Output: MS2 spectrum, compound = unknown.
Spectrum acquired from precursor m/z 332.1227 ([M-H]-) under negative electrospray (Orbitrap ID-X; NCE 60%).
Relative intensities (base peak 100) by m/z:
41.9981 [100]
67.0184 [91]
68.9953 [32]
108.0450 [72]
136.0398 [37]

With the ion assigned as [M-H]-, the free molecule has mass 332.1227 + 1.0073 = 333.1300.
For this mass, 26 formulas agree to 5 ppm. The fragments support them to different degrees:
C14H18F3N3O3 -0.1 ppm, 100%
C12H15N9O3 +0.6 ppm, 90%
C8H19F3N7O2P +2.9 ppm, 100%
C11H19N5O7 +4.6 ppm, 90%
Equal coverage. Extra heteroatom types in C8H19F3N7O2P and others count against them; C14H18F3N3O3 stands (-0.1 ppm, RDBE 6).
My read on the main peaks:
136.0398 C7H6NO2-, loss of C7H11F3N2O
108.0450 C6H6NO-, loss of C8H11F3N2O2
68.9953 CF3-, loss of C13H17N3O3
67.0184 C4H3O-, loss of C10H14F3N3O2
41.9981 CNO-, loss of C13H17F3N2O2; cyanate
Pieces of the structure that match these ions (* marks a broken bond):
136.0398 *C(C)NC(=O)c1ccoc1
68.9953 *C(F)(F)F
67.0184 *c1ccoc1
Note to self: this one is CC(NC(=O)c1ccoc1)C(=O)N1CCN(CC(F)(F)F)CC1, C14H18F3N3O3.
Exact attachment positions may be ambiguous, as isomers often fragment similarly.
